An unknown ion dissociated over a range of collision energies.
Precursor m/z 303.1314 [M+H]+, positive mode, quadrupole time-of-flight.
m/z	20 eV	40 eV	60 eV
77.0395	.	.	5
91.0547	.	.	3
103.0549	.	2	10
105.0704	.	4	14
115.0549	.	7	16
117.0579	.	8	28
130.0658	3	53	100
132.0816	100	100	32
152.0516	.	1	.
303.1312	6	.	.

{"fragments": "117.0579 C8H7N+; 105.0704 C8H9+", "formula": "C17H16F2N2O", "smiles": "c1cccc2c1CC(C(=O)Nc1cccc(C(F)F)c1)NC2"}
